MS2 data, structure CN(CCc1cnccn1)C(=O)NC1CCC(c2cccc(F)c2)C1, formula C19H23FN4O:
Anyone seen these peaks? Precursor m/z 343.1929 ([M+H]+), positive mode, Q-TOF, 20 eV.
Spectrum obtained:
DOMINANT: 95.0604 [C5H7N2+]	138.1029 [C7H12N3+] | INTERMEDIATE: 164.0822 [C8H10N3O+]	343.1929 [C19H24FN4O+] | MINOR: 107.0604 [C6H7N2+]
CCS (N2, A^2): 189.9
